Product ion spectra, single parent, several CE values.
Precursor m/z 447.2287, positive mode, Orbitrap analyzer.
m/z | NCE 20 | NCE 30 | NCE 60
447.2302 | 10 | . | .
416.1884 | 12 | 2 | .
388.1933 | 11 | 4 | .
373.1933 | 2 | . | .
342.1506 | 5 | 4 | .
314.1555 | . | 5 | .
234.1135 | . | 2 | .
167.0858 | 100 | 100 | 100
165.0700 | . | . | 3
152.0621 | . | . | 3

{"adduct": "[M+H]+", "fragments": "416.1884 C26H26NO4+; 388.1933 C25H26NO3+; 167.0858 C13H11+", "formula": "C27H30N2O4", "smiles": "CCOC(=O)C12CCCC=C1N(Cc1ccc(-c3ccccc3)cc1)C(=O)C2CC(=O)NC", "name": "Fumarate hydratase-IN-1"}
